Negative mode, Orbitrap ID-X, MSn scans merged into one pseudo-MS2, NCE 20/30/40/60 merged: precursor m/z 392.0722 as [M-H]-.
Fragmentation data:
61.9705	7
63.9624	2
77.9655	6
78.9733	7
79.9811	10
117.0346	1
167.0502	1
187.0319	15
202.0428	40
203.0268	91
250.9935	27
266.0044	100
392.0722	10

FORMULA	C19H20ClNO4S
SMILES	O=C(O)C1(NS(=O)(=O)c2ccc(-c3ccc(Cl)cc3)cc2)CCCCC1
